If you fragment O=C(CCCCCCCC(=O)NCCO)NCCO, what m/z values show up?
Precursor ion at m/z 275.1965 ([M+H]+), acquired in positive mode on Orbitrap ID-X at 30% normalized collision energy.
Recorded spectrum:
strong (>30%): 257.1857 214.1437 196.1330 62.0599
medium (5-30%): 239.1753 124.1119 44.0495
weak (<5%): 258.1698 170.1175
